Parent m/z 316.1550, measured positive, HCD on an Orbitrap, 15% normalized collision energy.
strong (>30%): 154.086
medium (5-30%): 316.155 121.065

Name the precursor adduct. [M+H]+
Which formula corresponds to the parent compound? C18H21NO4
Which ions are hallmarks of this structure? 121.065 = methoxybenzyl
Inferred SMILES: C(CC(=O)Nc1cc(OC)ccc1OC)c1ccc(OC)cc1
